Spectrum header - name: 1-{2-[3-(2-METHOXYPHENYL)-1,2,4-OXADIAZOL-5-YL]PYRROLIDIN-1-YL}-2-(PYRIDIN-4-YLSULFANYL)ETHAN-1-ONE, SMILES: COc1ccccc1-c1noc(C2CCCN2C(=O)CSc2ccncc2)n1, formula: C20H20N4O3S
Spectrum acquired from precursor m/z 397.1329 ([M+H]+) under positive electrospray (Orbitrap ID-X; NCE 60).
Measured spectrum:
m/z | 208.025 | 164.053 | 161.071 | 152.016 | 124.021 | 120.044 | 80.049 | 70.065
Abund | 0.117 | 0.072 | 0.051 | 0.280 | 0.436 | 0.025 | 0.025 | 1.000
label | - | - | C9H9N2O+ | C7H6NOS+ | C6H6NS+ | - | C5H6N+ | C4H8N+
